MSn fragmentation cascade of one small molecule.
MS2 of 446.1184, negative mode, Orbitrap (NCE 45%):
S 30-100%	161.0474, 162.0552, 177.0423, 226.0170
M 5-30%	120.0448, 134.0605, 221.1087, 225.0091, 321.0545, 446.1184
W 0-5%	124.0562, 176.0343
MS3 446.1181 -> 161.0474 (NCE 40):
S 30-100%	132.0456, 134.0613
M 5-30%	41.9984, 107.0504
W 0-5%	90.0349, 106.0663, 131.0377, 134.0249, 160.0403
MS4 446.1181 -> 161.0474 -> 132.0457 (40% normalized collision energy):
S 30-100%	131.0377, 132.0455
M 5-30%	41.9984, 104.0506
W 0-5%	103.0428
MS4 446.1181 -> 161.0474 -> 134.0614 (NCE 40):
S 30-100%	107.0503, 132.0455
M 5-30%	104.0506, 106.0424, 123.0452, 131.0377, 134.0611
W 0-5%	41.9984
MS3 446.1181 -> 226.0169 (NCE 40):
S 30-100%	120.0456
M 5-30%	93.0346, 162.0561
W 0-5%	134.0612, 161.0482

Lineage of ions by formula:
C21H21FN3O5S- -(C12H14FN2O3S)-> C9H7NO2- -(CHO)-> C8H6NO-
C21H21FN3O5S- -(C12H13FN2O)-> C9H8NO4S-
Selected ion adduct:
[M-H]-
MolecularFormula:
C21H22FN3O5S
Tentative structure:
c1c(NC(=O)C2CCCN2S(=O)(=O)c2cc3c(cc2C)NC(=O)CO3)ccc(C)c1F
